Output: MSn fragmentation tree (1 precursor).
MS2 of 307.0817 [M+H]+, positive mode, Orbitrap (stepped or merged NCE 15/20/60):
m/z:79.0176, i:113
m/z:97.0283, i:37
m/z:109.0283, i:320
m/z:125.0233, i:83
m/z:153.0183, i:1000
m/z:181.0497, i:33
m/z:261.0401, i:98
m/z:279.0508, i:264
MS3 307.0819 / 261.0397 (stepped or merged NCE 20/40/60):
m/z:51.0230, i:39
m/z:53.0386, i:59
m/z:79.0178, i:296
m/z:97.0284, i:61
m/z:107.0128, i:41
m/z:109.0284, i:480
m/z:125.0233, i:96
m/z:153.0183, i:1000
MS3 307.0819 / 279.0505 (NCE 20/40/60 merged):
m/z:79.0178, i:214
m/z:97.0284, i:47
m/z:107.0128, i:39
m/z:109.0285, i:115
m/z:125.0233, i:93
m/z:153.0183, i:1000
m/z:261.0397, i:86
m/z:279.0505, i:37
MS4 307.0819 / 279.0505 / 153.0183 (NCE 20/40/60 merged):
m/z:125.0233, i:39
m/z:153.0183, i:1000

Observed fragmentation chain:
C15H15O7+, minus C2H6O gives C13H9O6+
C15H15O7+, minus C2H4 gives C13H11O7+, minus C6H6O3 gives C7H5O4+
{"formula": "C15H14O7", "smiles": "CCOC(=O)c1ccc(CC(=O)c2ccc(O)c(O)c2O)o1"}
